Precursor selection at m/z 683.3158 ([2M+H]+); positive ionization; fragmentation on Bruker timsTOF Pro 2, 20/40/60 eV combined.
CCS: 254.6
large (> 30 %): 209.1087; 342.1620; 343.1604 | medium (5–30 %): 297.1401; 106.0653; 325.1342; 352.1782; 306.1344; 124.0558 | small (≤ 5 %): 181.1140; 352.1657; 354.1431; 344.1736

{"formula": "C19H20FN3O2", "precursor_ion": "C38H41F2N6O4+", "fragments": "325.1342 C19H18FN2O2+; 297.1401 C18H18FN2O+; 209.1087 C11H14FN2O+; 181.1140 C10H14FN2+; 124.0558 C7H7FN+; 106.0653 C7H8N+", "smiles": "CN(C(=O)C(N)c1ccccc1)C1CCN(c2ccccc2F)C1=O", "name": "2-amino-N-[1-(2-fluorophenyl)-2-oxopyrrolidin-3-yl]-N-methyl-2-phenylacetamide"}
